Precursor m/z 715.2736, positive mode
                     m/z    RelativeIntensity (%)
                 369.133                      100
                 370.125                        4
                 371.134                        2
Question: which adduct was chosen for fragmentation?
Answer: [2M+Na]+
Question: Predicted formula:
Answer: C20H18N4O2
Question: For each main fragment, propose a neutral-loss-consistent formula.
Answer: 369.133 C20H18N4NaO2+
Question: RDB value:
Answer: 14
Question: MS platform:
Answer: Bruker timsTOF Pro 2
Question: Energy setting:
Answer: 40 eV
Question: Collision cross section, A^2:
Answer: 254.6
